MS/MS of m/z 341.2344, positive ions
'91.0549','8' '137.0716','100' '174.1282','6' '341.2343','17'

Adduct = [M+H]+
Formula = C20H28N4O
Fragments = 174.1282 C12H16N+, 137.0716 C7H9N2O+, 91.0549 C7H7+
Diagnostic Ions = 91.0549 = benzyl/tropylium
Smiles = C(c1ccccc1)N1CCC(N(C)C(=O)c2c(C)nn(C)c2C)CC1
Instrument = Bruker timsTOF Pro 2
Collision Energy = stepped 20/40/60 eV
Ccs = 184.3
